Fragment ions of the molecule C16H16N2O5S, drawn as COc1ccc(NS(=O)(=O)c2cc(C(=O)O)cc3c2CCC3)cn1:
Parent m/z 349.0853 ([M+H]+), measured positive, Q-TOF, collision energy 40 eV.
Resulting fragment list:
#Ion m/z	abundance	Ion
349.0868	2	C16H17N2O5S+
331.0740	4	C16H15N2O4S+
240.1023	6
225.0778	3
224.0821	3
207.0115	2	C10H7O3S+
159.0449	5	C10H7O2+
144.0568	8	C10H8O+
143.0499	9	C10H7O+
131.0491	2	C9H7O+
124.0635	81	C6H8N2O+
123.0555	3	C6H7N2O+
109.0399	100	C5H5N2O+
82.0288	6
81.0447	6	C4H5N2+
Ion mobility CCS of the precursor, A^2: 178.2
